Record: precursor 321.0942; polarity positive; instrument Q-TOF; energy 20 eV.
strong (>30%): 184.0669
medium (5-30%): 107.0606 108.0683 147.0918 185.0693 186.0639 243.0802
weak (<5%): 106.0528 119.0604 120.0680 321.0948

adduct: [M+H]+
formula: C12H20N2O4S2
smiles: COC(C)CS(=O)(=O)Nc1ccccc1N=S(C)(C)=O
